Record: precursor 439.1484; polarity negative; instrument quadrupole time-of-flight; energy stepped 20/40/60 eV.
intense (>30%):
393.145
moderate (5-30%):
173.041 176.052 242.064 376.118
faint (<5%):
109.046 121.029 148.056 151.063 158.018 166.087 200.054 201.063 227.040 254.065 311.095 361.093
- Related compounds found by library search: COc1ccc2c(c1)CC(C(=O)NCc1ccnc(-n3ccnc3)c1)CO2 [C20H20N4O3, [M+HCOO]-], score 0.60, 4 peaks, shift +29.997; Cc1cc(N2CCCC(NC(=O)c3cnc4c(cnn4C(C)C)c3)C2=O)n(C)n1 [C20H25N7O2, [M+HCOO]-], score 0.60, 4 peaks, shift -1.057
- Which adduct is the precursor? [M+HCOO]-
- Formulas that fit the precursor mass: C20H21F3N2O3 (-0.6 ppm), C17H31ClN2O2S2 (-3.4 ppm), C17H30O6S2 (+4.6 ppm), C9H25Cl2FN10O2 (-5.3 ppm), C18H20F6N2O (+5.6 ppm); 137 CHNOPSFCl formulas within 10 ppm
- Give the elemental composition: C20H21F3N2O3
- Give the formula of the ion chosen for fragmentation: C21H22F3N2O5-
- MS2 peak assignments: 393.145 C20H20F3N2O3-; 376.118 C20H17F3NO3-; 176.052 C10H7FNO-
- What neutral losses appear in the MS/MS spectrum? CH2O2 (formic acid from the adduct) to 393.145
- Notes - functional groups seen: methoxy, urea, benzene ring, aryl fluoride
- Annotated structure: c1(F)ccc(C2CC2NC(=O)N(C)Cc2ccc(OC(F)F)c(OC)c2)cc1
- What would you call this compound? 1-{[4-(difluoromethoxy)-3-methoxyphenyl]methyl}-3-[(1R,2S)-2-(4-fluorophenyl)cyclopropyl]-1-methylurea
